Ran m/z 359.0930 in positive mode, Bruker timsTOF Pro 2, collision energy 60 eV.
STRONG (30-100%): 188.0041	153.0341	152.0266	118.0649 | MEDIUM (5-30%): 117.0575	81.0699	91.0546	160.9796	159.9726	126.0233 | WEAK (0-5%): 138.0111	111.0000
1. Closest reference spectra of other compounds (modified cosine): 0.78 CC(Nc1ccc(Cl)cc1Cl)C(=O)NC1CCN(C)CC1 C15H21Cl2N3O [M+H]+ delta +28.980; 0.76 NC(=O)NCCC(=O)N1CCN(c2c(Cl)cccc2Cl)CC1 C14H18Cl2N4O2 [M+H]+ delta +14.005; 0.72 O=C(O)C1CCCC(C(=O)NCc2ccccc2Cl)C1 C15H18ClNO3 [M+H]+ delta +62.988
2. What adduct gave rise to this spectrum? [M+H]+
3. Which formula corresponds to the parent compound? C16H20Cl2N2O3
4. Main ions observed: 188.0041 C8H8Cl2N+, 152.0266 C8H7ClN+, 118.0649 C8H8N+, 117.0575 C8H7N+, 81.0699 C6H9+
5. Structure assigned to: 4-{2-[(2,4-dichlorophenyl)amino]propanamido}cyclohexane-1-carboxylic acid
6. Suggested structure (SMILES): CC(Nc1ccc(Cl)cc1Cl)C(=O)NC1CCC(C(=O)O)CC1
